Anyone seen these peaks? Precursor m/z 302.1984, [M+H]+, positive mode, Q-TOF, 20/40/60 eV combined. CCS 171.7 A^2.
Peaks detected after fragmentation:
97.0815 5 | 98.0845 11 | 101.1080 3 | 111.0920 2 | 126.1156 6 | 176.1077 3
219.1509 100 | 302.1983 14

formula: C16H23N5O
groups: tertiary amine, benzene ring, piperazine
smiles: Cn1cnnc1CN1CCN(CCOc2ccccc2)CC1
